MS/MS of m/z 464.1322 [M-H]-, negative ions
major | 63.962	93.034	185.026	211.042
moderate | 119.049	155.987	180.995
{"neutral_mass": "465.1392", "formula": "C21H27N3O5S2", "precursor_ion": "C21H26N3O5S2-", "smiles": "CCOc1ccc(S(=O)(=O)C2CS(=O)(=O)CC2N2CCN(c3ccccn3)CC2)cc1", "instrument": "Orbitrap ID-X", "collision_energy": "NCE 20/30/60 merged"}
